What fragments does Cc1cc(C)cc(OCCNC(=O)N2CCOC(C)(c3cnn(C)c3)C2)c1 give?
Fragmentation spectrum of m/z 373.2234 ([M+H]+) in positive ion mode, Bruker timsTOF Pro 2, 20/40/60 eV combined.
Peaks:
mz,intensity,formula
121.076,15,C7H9N2+
137.096,22,C9H13O+
169.098,34,C8H13N2O2+
182.129,75,C9H16N3O+
208.109,25,C10H14N3O2+
251.151,100,C12H19N4O2+
291.171,43,C16H23N2O3+
373.224,59,C20H29N4O3+
Ion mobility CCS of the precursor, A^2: 182.1
